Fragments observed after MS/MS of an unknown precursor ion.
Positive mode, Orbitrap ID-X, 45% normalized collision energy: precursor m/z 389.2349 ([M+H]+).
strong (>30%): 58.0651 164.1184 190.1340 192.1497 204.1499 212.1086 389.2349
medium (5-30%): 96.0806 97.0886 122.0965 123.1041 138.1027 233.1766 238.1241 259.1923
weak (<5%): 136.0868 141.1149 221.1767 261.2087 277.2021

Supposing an [M+H]+ ion, M works out to 389.2349 - 1.0073 = 388.2276 Da.
Considering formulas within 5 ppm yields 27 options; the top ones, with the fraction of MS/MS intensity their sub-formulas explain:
C21H29FN4O2 +0.4 ppm, 100%
C14H29FN10S -1.3 ppm, 98%
C18H30F2N4O3 -2.5 ppm, 100%
Fragment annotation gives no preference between C21H29FN4O2 and C18H30F2N4O3; C21H29FN4O2 is the formula (+0.4 ppm, RDBE 9).
Taking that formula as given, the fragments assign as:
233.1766 C13H21N4+, loss of C8H9FO2
212.1086 C11H15FNO2+, loss of C10H15N3
204.1499 C12H18N3+, loss of C9H12FNO2
192.1497 C11H18N3+, loss of C10H12FNO2
190.1340 C11H16N3+, loss of C10H14FNO2
164.1184 C9H14N3+, loss of C12H16FNO2
138.1027 C7H12N3+, loss of C14H18FNO2
97.0886 C6H11N+, loss of C15H19FN3O2
58.0651 C3H8N+, loss of C18H22FN3O2
Substructure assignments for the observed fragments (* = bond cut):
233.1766 *CN1CCCC(c2nnc3n2CCCCC3)C1
204.1499 *CCCC(C*)c1nnc2n1CCCCC2
138.1027 *c1nnc2n1CCCCC2
97.0886 *CN1CCCC(*)C1
Correct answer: OC(COc1ccccc1F)CN1CCCC(c2nnc3n2CCCCC3)C1 with formula C21H29FN4O2
